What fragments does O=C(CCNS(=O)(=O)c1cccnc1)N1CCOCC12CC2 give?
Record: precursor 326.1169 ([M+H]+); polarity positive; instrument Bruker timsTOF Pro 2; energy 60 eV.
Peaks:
high [30-100%]	78.034 [C5H4N+]
mid [5-30%]	79.042 [C5H5N+] / 86.060 [C4H8NO+] / 114.092 [C6H12NO+]
low [0-5%]	68.050 [C4H6N+] / 85.052 [C4H7NO+] / 96.081 [C6H10N+] / 99.043 [C5H7O2+] / 141.996 [C5H4NO2S+] / 171.024
